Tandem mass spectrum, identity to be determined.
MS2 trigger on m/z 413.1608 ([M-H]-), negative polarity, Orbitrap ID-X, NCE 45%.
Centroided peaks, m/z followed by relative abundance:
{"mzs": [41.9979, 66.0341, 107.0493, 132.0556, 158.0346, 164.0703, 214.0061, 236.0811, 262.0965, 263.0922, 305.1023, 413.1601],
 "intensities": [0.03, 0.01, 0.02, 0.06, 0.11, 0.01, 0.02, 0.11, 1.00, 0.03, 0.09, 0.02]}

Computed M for [M-H]-: 413.1608 + 1.0073 = 414.1681
Even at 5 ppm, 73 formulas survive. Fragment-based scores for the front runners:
C18H23N8O2P -0.2 ppm, 99%
C19H23ClN8O -0.6 ppm, 99%
C24H22N4O3 -2.7 ppm, 99%
Fragment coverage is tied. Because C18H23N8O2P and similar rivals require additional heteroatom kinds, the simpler C24H22N4O3 is chosen (-2.7 ppm; RDBE 16).
Major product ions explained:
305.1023 C17H13N4O2-, loss of C7H8O
263.0922 C15H11N4O-, loss of C9H10O2
262.0965 C16H12N3O-, loss of C8H9NO2
236.0811 C14H10N3O-, loss of C10H11NO2
158.0346 C8H4N3O-, loss of C16H17NO2
132.0556 C7H6N3-, loss of C17H15NO3
41.9979 CNO-, loss of C23H21N3O2; cyanate
Our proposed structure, CC(NC(=O)OCc1ccccc1)c1ccc(C(=O)Nc2ccnc3[nH]ccc23)cc1, matches the formula C24H22N4O3.
